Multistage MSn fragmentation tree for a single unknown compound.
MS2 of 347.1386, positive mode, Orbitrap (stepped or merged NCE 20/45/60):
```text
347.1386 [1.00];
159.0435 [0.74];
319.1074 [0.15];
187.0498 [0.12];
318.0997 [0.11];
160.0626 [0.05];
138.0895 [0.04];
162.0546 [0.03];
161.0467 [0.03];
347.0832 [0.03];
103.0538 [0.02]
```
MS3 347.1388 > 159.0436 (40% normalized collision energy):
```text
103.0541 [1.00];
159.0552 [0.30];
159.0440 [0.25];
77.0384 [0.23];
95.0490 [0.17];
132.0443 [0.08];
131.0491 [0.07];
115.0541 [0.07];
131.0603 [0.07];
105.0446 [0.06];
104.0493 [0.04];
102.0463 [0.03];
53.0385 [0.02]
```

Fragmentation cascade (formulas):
C21H19N2O3+ -(C11H12N2O)-> C10H7O2+
Adduct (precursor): [M+H]+. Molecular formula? C21H18N2O3. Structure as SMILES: CCOc1ccc(NC(=O)c2oc3ccccc3c2C)c2cccnc12.
